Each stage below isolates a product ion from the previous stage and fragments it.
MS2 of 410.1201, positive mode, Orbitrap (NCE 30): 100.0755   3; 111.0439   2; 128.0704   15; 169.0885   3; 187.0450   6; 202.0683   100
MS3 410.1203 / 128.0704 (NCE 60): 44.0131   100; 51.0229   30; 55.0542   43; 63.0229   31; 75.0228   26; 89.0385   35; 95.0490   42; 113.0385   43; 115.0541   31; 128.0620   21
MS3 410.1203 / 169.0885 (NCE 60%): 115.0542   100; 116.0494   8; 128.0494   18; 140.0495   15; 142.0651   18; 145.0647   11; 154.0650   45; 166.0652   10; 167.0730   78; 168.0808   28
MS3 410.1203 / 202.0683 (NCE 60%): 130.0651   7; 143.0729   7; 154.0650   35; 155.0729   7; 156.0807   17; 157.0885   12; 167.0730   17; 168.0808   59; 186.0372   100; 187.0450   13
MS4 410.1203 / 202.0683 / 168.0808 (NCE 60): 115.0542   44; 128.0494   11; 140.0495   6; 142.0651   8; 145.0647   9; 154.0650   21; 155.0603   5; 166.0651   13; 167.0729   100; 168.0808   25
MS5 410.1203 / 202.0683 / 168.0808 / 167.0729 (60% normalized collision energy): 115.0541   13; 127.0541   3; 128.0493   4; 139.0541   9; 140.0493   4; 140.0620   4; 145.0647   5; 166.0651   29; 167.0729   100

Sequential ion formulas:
C18H24N3O4S2+, minus C12H14N2O2S2 gives C6H10NO2+
ADDUCT: [M+H]+
FORMULA: C18H23N3O4S2
SMILES: CC(NC(=O)CCCCC(N)=O)c1ccccc1NS(=O)(=O)c1cccs1
